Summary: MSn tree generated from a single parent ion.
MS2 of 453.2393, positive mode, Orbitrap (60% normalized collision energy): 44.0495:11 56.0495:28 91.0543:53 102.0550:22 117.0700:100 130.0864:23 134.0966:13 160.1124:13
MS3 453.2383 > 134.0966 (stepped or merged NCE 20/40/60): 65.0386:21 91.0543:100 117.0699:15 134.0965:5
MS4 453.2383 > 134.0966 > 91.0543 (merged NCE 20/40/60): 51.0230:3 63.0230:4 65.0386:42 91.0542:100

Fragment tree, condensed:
C26H33N2O5+ -(C17H21NO5)-> C9H12N+ -(C2H5N)-> C7H7+
Ion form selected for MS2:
[M+H]+
What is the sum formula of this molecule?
C26H32N2O5
Compound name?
Delapril
Please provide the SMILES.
c1ccccc1CCC(NC(C)C(=O)N(CC(=O)O)C1Cc2ccccc2C1)C(=O)OCC
